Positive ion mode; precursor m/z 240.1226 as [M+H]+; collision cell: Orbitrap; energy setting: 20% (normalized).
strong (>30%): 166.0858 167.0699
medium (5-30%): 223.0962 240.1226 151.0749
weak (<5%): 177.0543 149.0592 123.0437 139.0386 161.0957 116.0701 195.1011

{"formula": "C12H17NO4", "name": "Methyldopate", "smiles": "O(CC)C(=O)C(C)(N)Cc1ccc(O)c(O)c1"}
